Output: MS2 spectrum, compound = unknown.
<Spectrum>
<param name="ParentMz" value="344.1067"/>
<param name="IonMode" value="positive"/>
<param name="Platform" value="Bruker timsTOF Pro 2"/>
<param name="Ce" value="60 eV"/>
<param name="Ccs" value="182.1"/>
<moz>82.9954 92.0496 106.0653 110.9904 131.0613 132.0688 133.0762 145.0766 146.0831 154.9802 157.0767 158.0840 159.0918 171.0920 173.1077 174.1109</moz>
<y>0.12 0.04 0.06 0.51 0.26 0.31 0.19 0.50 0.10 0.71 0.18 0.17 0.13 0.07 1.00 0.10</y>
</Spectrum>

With [M+H]+ as the ion type, we get M = 344.1067 - 1.0073 = 343.0994.
76 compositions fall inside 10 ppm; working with C17H17N3O3S (+1.1 ppm; RDBE 11).
Working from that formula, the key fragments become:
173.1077 C11H13N2+, loss of C6H5NO3S
154.9802 C6H3O3S+, loss of C11H15N3
145.0766 C9H9N2+, loss of C8H9NO3S
132.0688 C8H8N2+, loss of C9H10NO3S
110.9904 C5H3OS+, loss of C12H15N3O2
Which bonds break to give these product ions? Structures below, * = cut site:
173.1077 *CCCc1nc2ccccc2n1C
154.9802 *C(=O)c1ccc(C(=O)O)s1
145.0766 *Cc1nc2ccccc2n1C
132.0688 *c1nc2ccccc2n1C
The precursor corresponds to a C17H17N3O3S species with structure Cn1c(CCCNC(=O)c2ccc(C(=O)O)s2)nc2ccccc21.
